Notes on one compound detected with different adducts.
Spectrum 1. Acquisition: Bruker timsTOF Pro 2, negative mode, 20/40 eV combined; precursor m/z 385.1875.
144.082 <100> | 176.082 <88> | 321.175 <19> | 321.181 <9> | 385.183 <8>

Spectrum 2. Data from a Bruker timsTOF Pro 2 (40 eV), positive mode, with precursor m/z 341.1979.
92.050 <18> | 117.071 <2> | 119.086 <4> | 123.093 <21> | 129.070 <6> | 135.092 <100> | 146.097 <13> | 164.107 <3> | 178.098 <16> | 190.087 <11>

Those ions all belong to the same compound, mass 340.1893 from 385.1875 as [M+HCOO]-, 340.1906 from 341.1979 as [M+H]+.
Question: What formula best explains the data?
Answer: C19H24N4O2
Question: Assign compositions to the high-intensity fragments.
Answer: from the [M+H]+ precursor, 178.098 C9H12N3O+; 146.097 C10H12N+; 135.092 C8H11N2+; 123.093 C7H11N2+; 92.050 C6H6N+
Question: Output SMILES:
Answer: c12ccccc1CCN(C(=O)NCc1cccnc1N(C)C)C2CO
